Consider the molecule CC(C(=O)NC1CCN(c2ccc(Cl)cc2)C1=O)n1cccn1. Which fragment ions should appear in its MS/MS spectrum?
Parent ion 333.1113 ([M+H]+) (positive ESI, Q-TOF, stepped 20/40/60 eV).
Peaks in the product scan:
68.0495(0.05) "C4H6N+"
69.0449(0.05) "C3H5N2+"
95.0607(1.00) "C5H7N2+"
138.0108(0.03) "C7H5ClN+"
140.0267(0.25) "C7H7ClN+"
166.0422(0.02) "C9H9ClN+"
194.0373(0.08) "C10H9ClNO+"
211.0632(0.07) "C10H12ClN2O+"
237.0794(0.16) "C12H14ClN2O+"
265.0740(0.16) "C13H14ClN2O2+"
333.1114(0.40) "C16H18ClN4O2+"
